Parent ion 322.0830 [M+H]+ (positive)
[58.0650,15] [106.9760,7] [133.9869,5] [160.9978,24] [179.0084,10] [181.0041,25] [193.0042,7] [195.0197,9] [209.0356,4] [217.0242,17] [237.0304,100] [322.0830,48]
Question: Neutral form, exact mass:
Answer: 321.0759
Question: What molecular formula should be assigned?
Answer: C12H14F3N3O2S
Question: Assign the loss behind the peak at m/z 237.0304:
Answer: C4H7NO
Question: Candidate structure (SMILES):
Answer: O=C(NC1CC1)C1CN(c2nc(C(F)(F)F)cs2)CCO1
Question: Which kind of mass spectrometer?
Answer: Orbitrap ID-X, MSn scans merged into one pseudo-MS2
Question: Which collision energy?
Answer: stepped or merged NCE 20/30/40/60
